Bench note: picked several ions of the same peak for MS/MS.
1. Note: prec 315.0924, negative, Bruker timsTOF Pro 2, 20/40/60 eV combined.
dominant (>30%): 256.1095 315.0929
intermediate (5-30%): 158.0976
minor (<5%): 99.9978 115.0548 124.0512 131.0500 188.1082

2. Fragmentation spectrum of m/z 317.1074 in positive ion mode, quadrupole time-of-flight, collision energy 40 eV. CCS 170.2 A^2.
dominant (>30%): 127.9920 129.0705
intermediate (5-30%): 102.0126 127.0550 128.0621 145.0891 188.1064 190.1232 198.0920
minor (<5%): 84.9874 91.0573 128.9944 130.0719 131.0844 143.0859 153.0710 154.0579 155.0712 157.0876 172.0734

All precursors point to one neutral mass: 316.0997 from 315.0924 as [M-H]-, 316.1001 from 317.1074 as [M+H]+.
Molecular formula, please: C15H16N4O2S
What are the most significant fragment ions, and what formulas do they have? from the [M-H]- precursor, 188.1082 C12H14NO-, 158.0976 C11H12N-, 131.0500 C9H7O-
Structural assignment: N1(C(=O)Nc2nncs2)CCOC2(CCc3ccccc32)C1
